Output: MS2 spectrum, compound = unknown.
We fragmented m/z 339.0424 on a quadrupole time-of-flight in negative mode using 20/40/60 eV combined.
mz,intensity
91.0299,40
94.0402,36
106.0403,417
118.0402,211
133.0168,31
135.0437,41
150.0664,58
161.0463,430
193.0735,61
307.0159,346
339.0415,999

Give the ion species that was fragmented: [M-H]-. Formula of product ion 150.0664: C7H8N3O-. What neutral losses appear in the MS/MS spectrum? CH4O (methanol) to 307.0159. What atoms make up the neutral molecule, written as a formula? C14H14Cl2N4O2. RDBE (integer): 9. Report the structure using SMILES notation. COC1CC(c2ncn[nH]2)N(C(=O)c2cccc(Cl)c2Cl)C1.
